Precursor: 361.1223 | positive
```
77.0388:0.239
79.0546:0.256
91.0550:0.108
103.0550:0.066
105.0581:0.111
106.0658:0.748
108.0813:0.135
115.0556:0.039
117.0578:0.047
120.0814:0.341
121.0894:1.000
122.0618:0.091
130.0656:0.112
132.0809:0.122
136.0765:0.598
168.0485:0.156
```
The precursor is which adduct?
[M+H]+
What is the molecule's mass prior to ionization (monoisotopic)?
360.1144
Neutral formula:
C18H20N2O4S
What's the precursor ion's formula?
C18H21N2O4S+
Characteristic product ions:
91.0550 = benzyl/tropylium, 77.0388 = phenyl
Name:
rac-(1R,2R)-2-{4-[4-(dimethylamino)benzenesulfonamido]phenyl}cyclopropane-1-carboxylic acid
Please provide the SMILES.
CN(C)c1ccc(S(=O)(=O)Nc2ccc(C3CC3C(=O)O)cc2)cc1
Instrument:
Bruker timsTOF Pro 2
Which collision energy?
60 eV
CCS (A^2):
175.0
